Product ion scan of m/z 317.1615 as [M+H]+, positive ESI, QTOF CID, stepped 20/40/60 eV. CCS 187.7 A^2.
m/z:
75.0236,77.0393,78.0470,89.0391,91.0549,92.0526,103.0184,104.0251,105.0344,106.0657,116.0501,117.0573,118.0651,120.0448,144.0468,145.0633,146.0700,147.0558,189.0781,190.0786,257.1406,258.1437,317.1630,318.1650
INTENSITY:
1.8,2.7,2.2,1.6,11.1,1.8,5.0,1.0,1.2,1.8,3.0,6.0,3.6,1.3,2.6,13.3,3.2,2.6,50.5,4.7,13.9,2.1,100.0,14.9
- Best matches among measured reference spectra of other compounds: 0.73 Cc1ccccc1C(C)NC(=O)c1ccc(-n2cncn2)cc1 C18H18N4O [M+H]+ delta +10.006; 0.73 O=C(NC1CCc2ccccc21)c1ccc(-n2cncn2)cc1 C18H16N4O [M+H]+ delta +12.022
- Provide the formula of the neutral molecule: C16H20N4O3
- What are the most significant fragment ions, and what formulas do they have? 257.1406 C14H17N4O+, 189.0781 C9H9N4O+, 103.0184 C7H3O+, 91.0549 C7H7+
- Losses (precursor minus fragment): C2H4O2 (acetic acid) to 257.1406
- Marker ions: 77.0393 = phenyl
- Anyone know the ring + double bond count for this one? 9
- Tentative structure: c1cc(C(=O)NC(C)(CC(=O)O)C(C)C)ccc1-n1ccnn1
